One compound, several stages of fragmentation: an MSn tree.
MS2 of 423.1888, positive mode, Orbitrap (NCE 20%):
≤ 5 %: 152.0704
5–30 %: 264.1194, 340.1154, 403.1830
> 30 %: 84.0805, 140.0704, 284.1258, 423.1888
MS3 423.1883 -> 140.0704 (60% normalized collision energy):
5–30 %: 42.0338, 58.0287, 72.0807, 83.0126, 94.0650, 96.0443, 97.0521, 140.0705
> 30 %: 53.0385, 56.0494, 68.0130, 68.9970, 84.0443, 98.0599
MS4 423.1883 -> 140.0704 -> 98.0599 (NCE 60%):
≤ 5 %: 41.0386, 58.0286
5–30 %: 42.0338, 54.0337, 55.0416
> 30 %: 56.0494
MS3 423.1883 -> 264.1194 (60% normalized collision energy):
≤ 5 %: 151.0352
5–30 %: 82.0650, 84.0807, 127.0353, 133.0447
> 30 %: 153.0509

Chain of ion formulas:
C22H26F3N2O3+ -(C15H16F3NO)-> C7H10NO2+ -(C2H2O)-> C5H8NO+
C22H26F3N2O3+ -(C7H10FNO2)-> C15H16F2NO+
1. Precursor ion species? [M+H]+
2. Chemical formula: C22H25F3N2O3
3. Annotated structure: Cc1cc(OC2CCN(C(=O)CCc3ccc(C(F)(F)F)cc3)CC2)cc(=O)n1C
